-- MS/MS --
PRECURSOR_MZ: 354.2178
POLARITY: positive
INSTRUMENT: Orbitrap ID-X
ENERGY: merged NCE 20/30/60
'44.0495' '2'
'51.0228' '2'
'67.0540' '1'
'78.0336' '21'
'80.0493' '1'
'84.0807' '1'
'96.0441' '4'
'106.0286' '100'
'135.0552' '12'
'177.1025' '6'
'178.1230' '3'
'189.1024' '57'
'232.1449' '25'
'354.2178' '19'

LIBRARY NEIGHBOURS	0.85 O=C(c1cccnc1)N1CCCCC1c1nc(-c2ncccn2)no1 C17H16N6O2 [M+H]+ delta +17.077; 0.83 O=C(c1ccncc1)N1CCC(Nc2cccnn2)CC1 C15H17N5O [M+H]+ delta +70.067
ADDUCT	[M+H]+
FORMULA	C21H27N3O2
FRAGMENTS	232.1449 C13H18N3O+, 189.1024 C11H13N2O+, 135.0552 C7H7N2O+, 106.0286 C6H4NO+, 78.0336 C5H4N+
RDBE	10
SMILES	Cc1ccc(C)c(OCCNC2CCN(C(=O)c3ccncc3)CC2)c1
